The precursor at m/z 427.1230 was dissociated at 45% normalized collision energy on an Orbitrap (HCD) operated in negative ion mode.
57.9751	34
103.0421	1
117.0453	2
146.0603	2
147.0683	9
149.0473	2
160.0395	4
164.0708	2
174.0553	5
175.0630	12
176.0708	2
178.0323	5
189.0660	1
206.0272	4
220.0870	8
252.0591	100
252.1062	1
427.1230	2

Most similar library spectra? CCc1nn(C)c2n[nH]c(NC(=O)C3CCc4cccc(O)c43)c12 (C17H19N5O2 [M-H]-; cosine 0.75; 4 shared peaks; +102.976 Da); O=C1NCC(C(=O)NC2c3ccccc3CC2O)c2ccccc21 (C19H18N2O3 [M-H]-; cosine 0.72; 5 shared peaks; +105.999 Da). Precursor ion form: [M-H]-. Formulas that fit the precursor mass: C24H20N4O2S (-1.0 ppm), C19H21ClN8S (+1.0 ppm), C10H21ClF4N8O4 (-1.8 ppm), C13H28ClF2N2O7P (+2.8 ppm), C21H21FN4O3S (-3.7 ppm); 121 CHNOPSFCl formulas within 5 ppm. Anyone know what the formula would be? C24H20N4O2S. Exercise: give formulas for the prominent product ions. 252.0591 C14H10N3S-, 220.0870 C14H10N3-, 206.0272 C10H8NO2S-, 178.0323 C9H8NOS-, 174.0553 C10H8NO2-. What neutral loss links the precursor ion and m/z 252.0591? C10H9NO2. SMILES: CC(=O)Nc1ccc(C(=O)CSc2nnc(-c3ccccc3)n2-c2ccccc2)cc1.
